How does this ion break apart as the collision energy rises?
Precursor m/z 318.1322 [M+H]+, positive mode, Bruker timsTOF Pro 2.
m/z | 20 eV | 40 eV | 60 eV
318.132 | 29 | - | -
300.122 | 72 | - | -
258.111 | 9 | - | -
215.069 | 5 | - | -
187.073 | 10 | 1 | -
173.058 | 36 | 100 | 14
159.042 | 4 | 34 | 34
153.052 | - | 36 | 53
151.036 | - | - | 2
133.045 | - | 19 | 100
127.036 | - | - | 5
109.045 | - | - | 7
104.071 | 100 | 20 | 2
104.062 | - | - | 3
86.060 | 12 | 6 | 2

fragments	300.122 C15H17F3NO2+, 173.058 C9H8F3+, 159.042 C8H6F3+, 104.071 C4H10NO2+, 86.060 C4H8NO+
formula	C15H18F3NO3
smiles	CC(CC(=O)N(C)CCC(=O)O)c1cccc(C(F)(F)F)c1
